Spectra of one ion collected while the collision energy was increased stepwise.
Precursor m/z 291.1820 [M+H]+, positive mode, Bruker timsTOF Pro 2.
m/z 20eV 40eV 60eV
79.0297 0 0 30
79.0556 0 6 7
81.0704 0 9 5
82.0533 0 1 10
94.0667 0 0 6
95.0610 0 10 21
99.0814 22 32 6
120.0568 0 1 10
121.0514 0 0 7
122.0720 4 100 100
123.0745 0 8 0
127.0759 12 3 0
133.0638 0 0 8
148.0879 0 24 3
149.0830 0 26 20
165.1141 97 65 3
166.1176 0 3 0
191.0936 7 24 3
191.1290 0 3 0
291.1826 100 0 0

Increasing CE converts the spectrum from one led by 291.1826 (C15H23N4O2+) to one led by 122.0720 (C6H8N3+).
What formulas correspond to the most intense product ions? 191.0936 C9H11N4O+, 165.1141 C8H13N4+, 149.0830 C7H9N4+, 148.0879 C8H10N3+, 127.0759 C7H11O2+, 122.0720 C6H8N3+, 120.0568 C6H6N3+, 99.0814 C6H11O+. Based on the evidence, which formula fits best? C15H22N4O2. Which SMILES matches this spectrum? CC1OCCCC1C(=O)N1CCN(c2cnccn2)CC1.
